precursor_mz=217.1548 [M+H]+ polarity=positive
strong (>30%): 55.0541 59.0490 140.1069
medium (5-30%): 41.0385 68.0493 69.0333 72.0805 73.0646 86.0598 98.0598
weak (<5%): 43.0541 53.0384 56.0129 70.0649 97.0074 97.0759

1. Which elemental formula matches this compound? C10H20N2O3
2. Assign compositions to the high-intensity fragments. 140.1069 C8H14NO+; 98.0598 C5H8NO+; 73.0646 C4H9O+; 59.0490 C3H7O+; 55.0541 C4H7+
3. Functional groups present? ester, amide, methoxy, primary amine
4. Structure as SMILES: COC(=O)C(C)(C)CNC(=O)CCCN
5. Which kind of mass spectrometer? Orbitrap ID-X
6. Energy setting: NCE 60
